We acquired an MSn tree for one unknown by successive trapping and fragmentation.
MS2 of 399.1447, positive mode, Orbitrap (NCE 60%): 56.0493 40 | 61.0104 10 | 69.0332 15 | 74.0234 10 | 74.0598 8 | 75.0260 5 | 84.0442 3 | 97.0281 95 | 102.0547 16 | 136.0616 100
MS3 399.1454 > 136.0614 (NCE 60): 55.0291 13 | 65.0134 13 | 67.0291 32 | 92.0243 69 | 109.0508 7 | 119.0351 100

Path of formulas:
C15H23N6O5S+ -(C10H17NO5S)-> C5H6N5+
- What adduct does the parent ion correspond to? [M]+
- Based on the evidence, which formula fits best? C15H23N6O5S+
- What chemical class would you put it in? 5-deoxyribonucleosides / 5-deoxy-5-thionucleosides
- What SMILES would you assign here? C[S+](CCC(N)C(=O)O)CC1OC(n2cnc3c(N)ncnc32)C(O)C1O
- Name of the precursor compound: S-adenosyl-L-methionine
- Literature-reported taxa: Homo sapiens, Arabidopsis thaliana
